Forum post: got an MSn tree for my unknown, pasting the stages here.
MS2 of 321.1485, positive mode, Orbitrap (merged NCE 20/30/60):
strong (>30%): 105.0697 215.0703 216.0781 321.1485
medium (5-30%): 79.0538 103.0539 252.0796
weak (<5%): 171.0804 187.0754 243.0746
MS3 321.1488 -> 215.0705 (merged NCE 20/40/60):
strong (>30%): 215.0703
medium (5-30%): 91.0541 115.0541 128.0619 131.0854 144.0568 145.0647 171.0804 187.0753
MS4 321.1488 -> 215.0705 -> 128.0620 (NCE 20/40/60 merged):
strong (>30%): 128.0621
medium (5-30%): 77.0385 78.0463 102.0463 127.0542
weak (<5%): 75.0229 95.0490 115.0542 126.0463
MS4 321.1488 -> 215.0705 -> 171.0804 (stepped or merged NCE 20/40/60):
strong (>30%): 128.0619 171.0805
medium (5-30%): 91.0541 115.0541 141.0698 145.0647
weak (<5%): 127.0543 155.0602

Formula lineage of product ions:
C21H21O3+ -(C8H10)-> C13H11O3+ -(C3H3O3)-> C10H8+
C21H21O3+ -(C8H10)-> C13H11O3+ -(CO2)-> C12H11O+
adduct: [M+H]+
formula: C21H20O3
smiles: Cc1cccc(COc2cc(C)cc3oc(=O)c4c(c23)CCC4)c1
